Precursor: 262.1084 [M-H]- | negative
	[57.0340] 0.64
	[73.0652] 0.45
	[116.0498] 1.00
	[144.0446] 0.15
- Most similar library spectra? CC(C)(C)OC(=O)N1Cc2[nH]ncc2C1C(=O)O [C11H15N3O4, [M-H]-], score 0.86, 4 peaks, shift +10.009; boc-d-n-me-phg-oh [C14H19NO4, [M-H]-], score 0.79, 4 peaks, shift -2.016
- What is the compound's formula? C14H17NO4
- Can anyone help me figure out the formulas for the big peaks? 73.0652 C4H9O-, 57.0340 C3H5O-
- Please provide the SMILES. CC(C)(C)OC(=O)N1Cc2ccccc2C1C(=O)O
- Instrument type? Orbitrap ID-X
- CE: NCE 60%
